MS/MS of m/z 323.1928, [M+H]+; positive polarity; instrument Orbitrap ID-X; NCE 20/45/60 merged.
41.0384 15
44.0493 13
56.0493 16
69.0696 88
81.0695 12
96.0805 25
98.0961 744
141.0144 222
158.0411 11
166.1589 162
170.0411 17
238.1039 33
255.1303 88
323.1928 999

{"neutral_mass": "322.1857", "formula": "C18H24F2N2O", "precursor_ion": "C18H25F2N2O+", "smiles": "c1(C(=O)NCC2CCN(C3CCCC3)CC2)c(F)cccc1F"}
